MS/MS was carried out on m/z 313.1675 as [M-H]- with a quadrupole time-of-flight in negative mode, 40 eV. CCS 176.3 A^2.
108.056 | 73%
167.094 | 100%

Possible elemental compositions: C12H25F3N4S (-1.4 ppm), C17H22N4O2 (+1.6 ppm), C16H26O6 (+5.8 ppm), C15H21F3N4 (+9.4 ppm); 28 CHNOPSFCl formulas within 10 ppm. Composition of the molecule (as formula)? C17H22N4O2. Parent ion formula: C17H21N4O2-. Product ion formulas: 167.094 C7H11N4O-; 108.056 C5H6N3-. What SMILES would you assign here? n1cnc(C2CCC(CNC(=O)Cc3ccc(C)c(C)c3)O2)[nH]1.
